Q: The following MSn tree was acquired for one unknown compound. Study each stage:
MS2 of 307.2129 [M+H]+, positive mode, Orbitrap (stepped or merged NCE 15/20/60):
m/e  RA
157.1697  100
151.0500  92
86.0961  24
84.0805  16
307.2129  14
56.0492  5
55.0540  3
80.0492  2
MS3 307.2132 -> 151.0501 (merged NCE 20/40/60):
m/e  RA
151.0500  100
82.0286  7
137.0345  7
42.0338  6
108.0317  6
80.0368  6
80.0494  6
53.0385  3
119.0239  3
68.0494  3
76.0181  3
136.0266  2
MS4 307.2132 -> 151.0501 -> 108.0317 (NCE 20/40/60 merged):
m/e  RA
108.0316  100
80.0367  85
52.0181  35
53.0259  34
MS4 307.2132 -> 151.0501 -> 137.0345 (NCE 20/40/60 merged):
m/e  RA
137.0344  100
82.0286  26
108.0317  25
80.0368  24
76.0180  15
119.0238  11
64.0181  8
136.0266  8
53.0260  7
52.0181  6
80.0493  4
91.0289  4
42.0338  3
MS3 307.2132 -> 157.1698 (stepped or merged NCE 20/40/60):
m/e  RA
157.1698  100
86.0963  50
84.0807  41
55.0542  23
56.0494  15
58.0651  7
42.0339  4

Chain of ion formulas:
C16H27N4O2+ -(C9H20N2)-> C7H7N2O2+ -(C2H3O)-> C5H4N2O+
C16H27N4O2+ -(C9H20N2)-> C7H7N2O2+ -(CH2)-> C6H5N2O2+
C16H27N4O2+ -(C7H6N2O2)-> C9H21N2+
- Molecular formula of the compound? C16H26N4O2
- Annotation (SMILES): CCN(CC)CC1CCN(C(=O)Nc2ccn(C)c(=O)c2)C1
